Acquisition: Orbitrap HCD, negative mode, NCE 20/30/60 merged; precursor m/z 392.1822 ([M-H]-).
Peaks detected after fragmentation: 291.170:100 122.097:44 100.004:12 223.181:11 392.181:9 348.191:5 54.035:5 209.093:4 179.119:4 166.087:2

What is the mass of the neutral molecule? 393.1900. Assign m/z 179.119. C10H15N2O-. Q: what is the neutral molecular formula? C19H27N3O6. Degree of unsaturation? 8. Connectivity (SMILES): O=C(O)CNC(=O)C1C(=O)N(C2CCCCC2)C(=O)N(C2CCCCC2)C1=O. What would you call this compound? Daprodustat.
